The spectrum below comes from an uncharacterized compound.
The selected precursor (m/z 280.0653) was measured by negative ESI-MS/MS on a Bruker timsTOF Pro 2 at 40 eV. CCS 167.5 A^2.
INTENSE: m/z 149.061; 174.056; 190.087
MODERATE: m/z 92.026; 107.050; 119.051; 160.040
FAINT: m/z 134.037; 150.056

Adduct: [M-H]-
Formula: C13H15NO4S
Smiles: OC(=O)C1(NC(=O)c2cccc(OC)c2)CCSC1
Name: 3-(3-methoxybenzamido)thiolane-3-carboxylic acid
